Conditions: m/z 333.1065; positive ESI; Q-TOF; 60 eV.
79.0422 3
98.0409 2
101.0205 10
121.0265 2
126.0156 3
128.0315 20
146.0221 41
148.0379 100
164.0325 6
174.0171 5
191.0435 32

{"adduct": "[M+H]+", "neutral_mass": "332.0984", "formula": "C14H15F3N2O4", "smiles": "O=C(O)CC1(NC(=O)c2cncc(C(F)(F)F)c2)CCOCC1", "name": "2-{4-[5-(trifluoromethyl)pyridine-3-amido]oxan-4-yl}acetic acid"}
